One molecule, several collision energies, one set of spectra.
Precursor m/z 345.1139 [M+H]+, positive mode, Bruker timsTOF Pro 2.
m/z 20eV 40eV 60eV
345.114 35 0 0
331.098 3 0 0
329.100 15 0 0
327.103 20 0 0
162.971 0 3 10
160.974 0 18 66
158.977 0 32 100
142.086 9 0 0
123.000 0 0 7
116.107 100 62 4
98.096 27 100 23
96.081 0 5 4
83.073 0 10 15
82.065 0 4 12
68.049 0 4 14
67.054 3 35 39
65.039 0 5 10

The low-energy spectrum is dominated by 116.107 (C6H14NO+), the high-energy spectrum by 158.977 (C7H5Cl2+).
- Which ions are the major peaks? 327.103 C16H21Cl2N2O+, 158.977 C7H5Cl2+, 116.107 C6H14NO+, 98.096 C6H12N+, 83.073 C5H9N+, 82.065 C5H8N+, 68.049 C4H6N+, 67.054 C5H7+
- Identify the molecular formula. C16H22Cl2N2O2
- Molecular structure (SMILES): CN(CC1CC(O)C1)C(=O)NCCCc1ccc(Cl)cc1Cl
